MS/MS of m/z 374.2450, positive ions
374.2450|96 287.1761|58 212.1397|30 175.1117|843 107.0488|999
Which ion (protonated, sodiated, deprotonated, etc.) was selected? [M+H]+
Formula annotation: C21H31N3O3
Which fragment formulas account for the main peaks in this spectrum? 287.1761 C17H23N2O2+, 212.1397 C10H18N3O2+, 175.1117 C12H15O+, 107.0488 C7H7O+
Which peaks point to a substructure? 107.0488 = hydroxybenzyl
What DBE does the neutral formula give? 8
Which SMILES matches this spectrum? O=C(NCc1ccc(OC2CCCC2)cc1)N1CCC(N2CCOCC2)C1
Instrument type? Orbitrap ID-X
Energy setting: 20% (normalized)
